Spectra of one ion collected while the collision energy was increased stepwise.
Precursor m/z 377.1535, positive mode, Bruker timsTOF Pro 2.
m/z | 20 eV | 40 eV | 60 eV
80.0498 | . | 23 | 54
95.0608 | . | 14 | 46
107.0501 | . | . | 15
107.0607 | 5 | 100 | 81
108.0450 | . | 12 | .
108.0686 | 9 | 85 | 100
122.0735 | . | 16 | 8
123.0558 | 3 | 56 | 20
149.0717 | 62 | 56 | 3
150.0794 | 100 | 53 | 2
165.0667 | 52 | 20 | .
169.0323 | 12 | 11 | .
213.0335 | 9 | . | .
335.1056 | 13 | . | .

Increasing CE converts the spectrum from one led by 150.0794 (C8H10N2O+) to one led by 108.0686 (C6H8N2+).
1. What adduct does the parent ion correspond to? [M+H]+
2. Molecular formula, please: C19H24N2O4S
3. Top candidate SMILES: CCCOc1cc(C)c(C)cc1S(=O)(=O)Nc1ccc(NC(C)=O)cc1
4. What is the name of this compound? N-[4-(4,5-dimethyl-2-propoxybenzenesulfonamido)phenyl]acetamide
